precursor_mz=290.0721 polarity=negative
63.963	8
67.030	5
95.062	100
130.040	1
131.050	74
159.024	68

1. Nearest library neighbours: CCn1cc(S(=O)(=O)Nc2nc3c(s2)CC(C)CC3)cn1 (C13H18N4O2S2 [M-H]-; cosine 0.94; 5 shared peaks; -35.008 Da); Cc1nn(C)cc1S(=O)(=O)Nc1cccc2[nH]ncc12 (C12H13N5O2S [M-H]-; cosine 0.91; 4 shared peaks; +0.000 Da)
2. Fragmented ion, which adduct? [M-H]-
3. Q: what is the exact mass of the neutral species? 291.0790
4. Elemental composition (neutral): C12H13N5O2S
5. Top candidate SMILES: CCn1cnc(S(=O)(=O)Nc2cccc3[nH]cnc23)c1
6. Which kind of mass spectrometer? Bruker timsTOF Pro 2
7. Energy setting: 40 eV
8. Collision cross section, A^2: 157.8
